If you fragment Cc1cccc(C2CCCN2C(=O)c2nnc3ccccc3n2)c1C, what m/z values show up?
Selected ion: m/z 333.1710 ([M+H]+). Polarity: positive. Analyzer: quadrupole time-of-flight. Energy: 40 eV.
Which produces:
159.118	999
144.094	809
131.086	436
129.071	355
130.041	336
119.086	285
158.036	274
105.071	239
102.035	207
117.071	181
157.102	114
187.062	101
CCS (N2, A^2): 255.8
